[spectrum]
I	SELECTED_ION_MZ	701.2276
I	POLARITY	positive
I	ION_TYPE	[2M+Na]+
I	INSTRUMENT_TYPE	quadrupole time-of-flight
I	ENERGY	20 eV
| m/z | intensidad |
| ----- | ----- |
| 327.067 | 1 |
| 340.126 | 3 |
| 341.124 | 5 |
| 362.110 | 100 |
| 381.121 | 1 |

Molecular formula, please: C16H16F3N3O2
